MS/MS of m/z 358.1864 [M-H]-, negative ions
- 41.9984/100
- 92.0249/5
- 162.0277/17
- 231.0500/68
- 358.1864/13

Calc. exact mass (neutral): 359.1933. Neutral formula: C16H24F3N5O. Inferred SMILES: CC1(C)CCCN(C(=O)NCCNc2nccc(C(F)(F)F)n2)CC1. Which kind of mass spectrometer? Orbitrap ID-X, MSn scans merged into one pseudo-MS2. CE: stepped or merged NCE 15/20/40/60.
